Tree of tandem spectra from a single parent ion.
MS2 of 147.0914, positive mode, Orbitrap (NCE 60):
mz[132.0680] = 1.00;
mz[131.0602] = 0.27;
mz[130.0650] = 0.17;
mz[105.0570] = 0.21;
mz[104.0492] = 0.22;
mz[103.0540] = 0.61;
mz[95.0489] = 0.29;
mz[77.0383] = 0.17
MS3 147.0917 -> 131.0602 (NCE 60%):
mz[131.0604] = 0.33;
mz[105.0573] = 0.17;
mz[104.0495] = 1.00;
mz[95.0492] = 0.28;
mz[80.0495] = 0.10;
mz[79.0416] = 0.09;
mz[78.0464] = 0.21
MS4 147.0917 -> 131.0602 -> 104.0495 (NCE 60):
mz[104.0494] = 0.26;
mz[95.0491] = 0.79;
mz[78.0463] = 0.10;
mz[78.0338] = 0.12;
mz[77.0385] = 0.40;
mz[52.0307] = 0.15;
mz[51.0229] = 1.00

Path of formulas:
C9H11N2+ -(CH4)-> C8H7N2+ -(CHN)-> C7H6N+
{"adduct": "[M+H]+", "formula": "C9H10N2", "smiles": "Cc1cc2cc(N)ccc2[nH]1", "name": "5-Amino-2-methylindole"}
